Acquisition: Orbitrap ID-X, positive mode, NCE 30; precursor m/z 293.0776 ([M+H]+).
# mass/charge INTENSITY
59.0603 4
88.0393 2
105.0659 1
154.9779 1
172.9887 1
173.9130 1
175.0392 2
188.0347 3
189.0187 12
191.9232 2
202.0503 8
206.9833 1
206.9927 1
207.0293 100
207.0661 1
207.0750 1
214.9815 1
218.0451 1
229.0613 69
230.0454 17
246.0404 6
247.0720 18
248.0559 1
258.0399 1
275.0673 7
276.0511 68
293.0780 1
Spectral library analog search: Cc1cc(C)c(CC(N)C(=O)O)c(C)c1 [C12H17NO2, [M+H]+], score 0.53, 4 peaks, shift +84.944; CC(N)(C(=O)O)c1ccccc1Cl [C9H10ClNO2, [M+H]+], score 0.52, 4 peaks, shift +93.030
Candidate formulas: C14H16N2OS2 (-0.3 ppm), C19H10F2O (+1.2 ppm), C13H12N2O6 (+2.7 ppm), C16H11F3O2 (-2.7 ppm), C11H14F2N2O3S (+3.4 ppm); 26 CHNOPSFCl formulas within 5 ppm
Give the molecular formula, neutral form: C13H12N2O6
Elemental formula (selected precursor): C13H13N2O6+
Peak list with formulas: 276.0511 C13H10NO6+, 247.0720 C12H11N2O4+, 229.0613 C12H9N2O3+
Predicted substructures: carboxylic acid, amide, phenol, primary amine, benzene ring
Which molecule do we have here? HADA
Identify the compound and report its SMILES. NC(CNC(=O)c1cc2ccc(O)cc2oc1=O)C(=O)O
